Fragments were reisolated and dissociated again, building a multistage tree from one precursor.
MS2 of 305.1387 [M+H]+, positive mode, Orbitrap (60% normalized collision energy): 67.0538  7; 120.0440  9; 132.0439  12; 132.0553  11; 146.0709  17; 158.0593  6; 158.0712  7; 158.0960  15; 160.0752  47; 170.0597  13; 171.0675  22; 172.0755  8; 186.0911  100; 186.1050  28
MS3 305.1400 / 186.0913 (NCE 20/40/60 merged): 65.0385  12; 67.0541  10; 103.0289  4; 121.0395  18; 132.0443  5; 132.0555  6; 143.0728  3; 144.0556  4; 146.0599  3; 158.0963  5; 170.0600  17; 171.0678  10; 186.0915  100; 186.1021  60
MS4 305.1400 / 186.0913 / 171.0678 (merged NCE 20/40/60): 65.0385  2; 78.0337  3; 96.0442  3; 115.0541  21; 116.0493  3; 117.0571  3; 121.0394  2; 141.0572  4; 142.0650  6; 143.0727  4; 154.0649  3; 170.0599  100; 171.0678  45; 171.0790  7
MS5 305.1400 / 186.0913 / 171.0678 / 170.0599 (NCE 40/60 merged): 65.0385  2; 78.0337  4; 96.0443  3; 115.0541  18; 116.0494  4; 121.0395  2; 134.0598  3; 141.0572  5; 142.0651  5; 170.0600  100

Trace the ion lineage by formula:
C18H17N4O+, minus C6H5N3 gives C12H12NO+, minus CH3 gives C11H9NO+, minus H gives C11H8NO+
FORMULA	C18H16N4O
SMILES	N#Cc1ccc(N2CCCC(c3nc4ccccc4o3)C2)nc1
NAME	6-[3-(1,3-Benzoxazol-2-yl)piperidin-1-yl]pyridine-3-carbonitrile
